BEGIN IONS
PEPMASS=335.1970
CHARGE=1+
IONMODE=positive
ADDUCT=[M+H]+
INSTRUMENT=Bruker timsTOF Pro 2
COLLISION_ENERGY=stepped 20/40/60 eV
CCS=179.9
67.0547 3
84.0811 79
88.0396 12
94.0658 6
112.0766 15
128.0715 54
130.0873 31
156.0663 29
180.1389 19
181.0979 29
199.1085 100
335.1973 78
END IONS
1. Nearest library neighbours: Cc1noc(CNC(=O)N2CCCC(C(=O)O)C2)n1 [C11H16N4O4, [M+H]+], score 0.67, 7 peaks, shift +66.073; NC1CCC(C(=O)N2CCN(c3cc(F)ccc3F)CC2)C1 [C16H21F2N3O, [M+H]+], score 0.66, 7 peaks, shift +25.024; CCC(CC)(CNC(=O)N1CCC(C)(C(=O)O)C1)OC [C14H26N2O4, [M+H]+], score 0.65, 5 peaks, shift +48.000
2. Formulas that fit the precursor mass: C11H26N8O2S (-0.7 ppm), C18H26N2O4 (+1.4 ppm), C12H27N6O3P (+4.5 ppm), C18H26F4O (-6.7 ppm), C18H27ClN4 (-8.1 ppm); 27 CHNOPSFCl formulas within 10 ppm
3. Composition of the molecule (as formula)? C18H26N2O4
4. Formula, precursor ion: C18H27N2O4+
5. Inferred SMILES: CC(C)c1ccccc1OCCNC(=O)N1CCCC(C(=O)O)C1
6. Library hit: (3R)-1-({2-[2-(propan-2-yl)phenoxy]ethyl}carbamoyl)piperidine-3-carboxylic acid
